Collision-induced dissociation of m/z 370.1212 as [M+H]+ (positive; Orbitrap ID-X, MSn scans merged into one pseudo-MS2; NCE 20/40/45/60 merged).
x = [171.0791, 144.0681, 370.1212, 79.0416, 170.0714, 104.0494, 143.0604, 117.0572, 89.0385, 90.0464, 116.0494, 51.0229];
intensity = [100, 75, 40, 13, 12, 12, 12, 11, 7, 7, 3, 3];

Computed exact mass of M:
369.1147
Fragment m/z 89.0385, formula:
C7H5+
Assigned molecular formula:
C19H19N3O3S
Calculate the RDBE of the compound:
12
Deduced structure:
CCCOc1ccc(S(=O)(=O)Nc2cccc(-c3cccnc3)n2)cc1
